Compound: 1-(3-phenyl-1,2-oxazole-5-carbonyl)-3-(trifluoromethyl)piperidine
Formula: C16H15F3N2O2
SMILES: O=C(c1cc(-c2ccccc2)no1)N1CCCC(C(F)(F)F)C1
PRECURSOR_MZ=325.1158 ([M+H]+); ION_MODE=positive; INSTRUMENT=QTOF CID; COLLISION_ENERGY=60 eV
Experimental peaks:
Peak: 77.0387 / 100,
Peak: 89.0386 / 15,
Peak: 97.0450 / 10,
Peak: 116.0497 / 33,
Peak: 144.0446 / 28
